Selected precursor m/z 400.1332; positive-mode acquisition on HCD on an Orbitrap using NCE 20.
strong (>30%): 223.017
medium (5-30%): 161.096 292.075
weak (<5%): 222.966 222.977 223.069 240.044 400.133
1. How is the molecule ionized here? [M+H]+
2. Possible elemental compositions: C20H18F5NO2 (+0.4 ppm), C15H24F3N3O2S2 (-0.7 ppm), C20H21N3O4S (+1.6 ppm), C10H25ClF2N5O5P (+2.3 ppm); 76 CHNOPSFCl formulas within 5 ppm
3. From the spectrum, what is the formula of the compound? C20H21N3O4S
4. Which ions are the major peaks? 292.075 C13H14N3O3S+; 223.017 C9H7N2O3S+; 161.096 C11H13O+
5. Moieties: amide; methoxy; benzene ring; pyrrolidine; thiophene; pyrimidine
6. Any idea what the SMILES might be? COc1ccc(C2CCCN2C(=O)c2cc3c(=O)n(C)c(=O)n(C)c3s2)cc1
